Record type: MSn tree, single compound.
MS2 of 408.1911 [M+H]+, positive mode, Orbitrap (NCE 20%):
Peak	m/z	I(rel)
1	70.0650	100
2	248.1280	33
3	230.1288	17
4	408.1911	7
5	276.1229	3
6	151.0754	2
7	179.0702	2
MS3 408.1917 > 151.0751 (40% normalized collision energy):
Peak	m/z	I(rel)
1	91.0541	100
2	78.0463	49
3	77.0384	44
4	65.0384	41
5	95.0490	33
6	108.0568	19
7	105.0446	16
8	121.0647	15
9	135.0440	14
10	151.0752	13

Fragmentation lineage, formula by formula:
C23H26N3O4+ -(C14H15N3O2)-> C9H11O2+
formula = C23H25N3O4
smiles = COc1cc(CC(=O)N2CCCC2c2nc(-c3ccc(C)cc3)no2)cc(OC)c1
name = 2-(3,5-DIMETHOXYPHENYL)-1-{2-[3-(4-METHYLPHENYL)-1,2,4-OXADIAZOL-5-YL]PYRROLIDIN-1-YL}ETHAN-1-ONE
